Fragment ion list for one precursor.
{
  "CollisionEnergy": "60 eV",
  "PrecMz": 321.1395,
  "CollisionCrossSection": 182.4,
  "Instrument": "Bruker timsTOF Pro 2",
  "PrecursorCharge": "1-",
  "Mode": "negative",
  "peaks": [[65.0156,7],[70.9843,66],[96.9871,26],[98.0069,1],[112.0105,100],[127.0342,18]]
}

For [M-H]- the neutral molecule weighs 321.1395 + 1.0073 = 322.1468.
Formula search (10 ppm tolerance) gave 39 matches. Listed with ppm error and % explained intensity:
C15H22N4O2S +1.3 ppm, 100%
C10H23ClN8S +4.0 ppm, 100%
C13H21F3N4S +8.9 ppm, 100%
C11H18N10S +9.7 ppm, 100%
On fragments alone C15H22N4O2S and C11H18N10S are a draw. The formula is C15H22N4O2S (+1.3 ppm, RDBE 7).
The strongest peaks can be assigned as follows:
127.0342 C5H7N2S-, loss of C10H14N2O2
112.0105 C4H4N2S-, loss of C11H17N2O2
In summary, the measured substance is CNc1snc(C)c1C(=O)NC1CCN(C(=O)C2CC2)CC1, of composition C15H22N4O2S.
